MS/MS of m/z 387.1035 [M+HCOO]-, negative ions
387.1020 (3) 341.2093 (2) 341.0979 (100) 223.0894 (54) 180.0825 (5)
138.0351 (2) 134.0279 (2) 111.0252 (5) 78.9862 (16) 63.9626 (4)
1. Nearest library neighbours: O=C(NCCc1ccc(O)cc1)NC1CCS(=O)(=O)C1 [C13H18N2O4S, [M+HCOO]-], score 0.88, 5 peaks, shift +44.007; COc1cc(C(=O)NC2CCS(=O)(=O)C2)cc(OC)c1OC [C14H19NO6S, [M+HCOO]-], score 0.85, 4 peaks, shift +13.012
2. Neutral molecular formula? C15H19FN2O4S
3. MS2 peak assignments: 341.0979 C15H18FN2O4S-; 223.0894 C11H12FN2O2-; 180.0825 C10H11FNO-; 111.0252 C6H4FO-; 78.9862 CH3O2S-; 63.9626 O2S-
4. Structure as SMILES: O=C(NC1CCS(=O)(=O)C1)NC1CCCOc2ccc(F)cc21
5. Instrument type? Bruker timsTOF Pro 2
6. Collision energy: 20/40/60 eV combined
7. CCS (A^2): 189.4
